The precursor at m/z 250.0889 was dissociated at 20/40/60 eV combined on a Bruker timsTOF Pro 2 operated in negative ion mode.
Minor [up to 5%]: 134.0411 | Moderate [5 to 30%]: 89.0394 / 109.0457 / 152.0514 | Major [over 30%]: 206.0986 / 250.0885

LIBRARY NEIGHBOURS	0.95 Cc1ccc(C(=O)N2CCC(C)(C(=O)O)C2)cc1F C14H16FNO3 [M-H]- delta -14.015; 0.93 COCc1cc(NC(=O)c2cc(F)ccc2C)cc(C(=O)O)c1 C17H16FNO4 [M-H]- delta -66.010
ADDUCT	[M-H]-
CANDIDATE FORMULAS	C13H14FNO3 (+1.6 ppm), C8H14F5NO2 (+6.8 ppm), C8H17N3O4S (+8.8 ppm), C11H14ClN5 (+9.6 ppm), C6H17N7S2 (-10.0 ppm); 17 CHNOPSFCl formulas within 10 ppm
FORMULA	C13H14FNO3
FRAGMENTS	206.0986 C12H13FNO-, 152.0514 C8H7FNO-, 109.0457 C7H6F-, 89.0394 C7H5-
SMILES	Cc1ccc(C(=O)N2CCC(C(=O)O)C2)cc1F
